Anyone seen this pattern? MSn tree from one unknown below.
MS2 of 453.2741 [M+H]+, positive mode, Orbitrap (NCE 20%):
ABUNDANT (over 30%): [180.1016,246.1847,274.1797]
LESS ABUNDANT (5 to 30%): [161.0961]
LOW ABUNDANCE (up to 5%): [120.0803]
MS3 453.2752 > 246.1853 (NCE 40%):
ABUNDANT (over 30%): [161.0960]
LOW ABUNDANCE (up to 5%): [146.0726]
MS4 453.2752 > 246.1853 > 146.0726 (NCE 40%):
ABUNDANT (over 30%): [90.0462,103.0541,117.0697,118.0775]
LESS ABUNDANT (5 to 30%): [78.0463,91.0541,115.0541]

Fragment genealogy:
C27H37N2O4+ -(C11H13NO3)-> C16H24NO+ -(C6H14N)-> C10H10O+
Anyone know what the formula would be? C27H36N2O4. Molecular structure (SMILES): COC(=O)C(Cc1ccccc1)NC(=O)C(CC(C)C)NC(=O)c1ccc(C(C)(C)C)cc1.
